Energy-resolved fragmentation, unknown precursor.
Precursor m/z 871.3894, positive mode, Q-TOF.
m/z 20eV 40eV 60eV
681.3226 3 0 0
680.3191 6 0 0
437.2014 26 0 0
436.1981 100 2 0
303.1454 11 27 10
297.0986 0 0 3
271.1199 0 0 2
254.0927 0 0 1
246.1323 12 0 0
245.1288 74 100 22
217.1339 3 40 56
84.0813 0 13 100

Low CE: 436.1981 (C23H26N5O4+) most intense. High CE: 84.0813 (C5H10N+) most intense.
Precursor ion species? [2M+H]+
Key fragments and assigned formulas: 436.1981 C23H26N5O4+; 303.1454 C15H19N4O3+; 245.1288 C14H17N2O2+; 217.1339 C13H17N2O+; 84.0813 C5H10N+
Anyone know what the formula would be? C23H25N5O4
Compound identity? methyl 5-{1-[(benzylcarbamoyl)amino]cyclopentaneamido}-1H-indazole-3-carboxylate
Give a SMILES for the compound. COC(=O)c1n[nH]c2ccc(NC(=O)C3(NC(=O)NCc4ccccc4)CCCC3)cc12
